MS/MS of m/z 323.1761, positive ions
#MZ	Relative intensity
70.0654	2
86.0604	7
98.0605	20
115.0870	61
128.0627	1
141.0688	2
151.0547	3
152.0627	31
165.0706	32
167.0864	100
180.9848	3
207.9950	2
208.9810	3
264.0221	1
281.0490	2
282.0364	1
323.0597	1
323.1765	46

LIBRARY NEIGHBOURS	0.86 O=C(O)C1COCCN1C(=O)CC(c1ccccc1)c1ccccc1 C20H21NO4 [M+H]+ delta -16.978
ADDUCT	[M+H]+
NEUTRAL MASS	322.1681
CANDIDATE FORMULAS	C20H22N2O2 (+2.2 ppm), C15H28FO4P (-6.5 ppm), C13H19FN8O (+6.9 ppm), C13H27FN4S2 (+8.4 ppm); 28 CHNOPSFCl formulas within 10 ppm
FORMULA	C20H22N2O2
GROUPS	amide; benzene ring; pyrrolidine
SMILES	NC(=O)C1CCN(C(=O)CC(c2ccccc2)c2ccccc2)C1
INSTRUMENT	Bruker timsTOF Pro 2
COLLISION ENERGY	stepped 20/40/60 eV
CCS	179.8
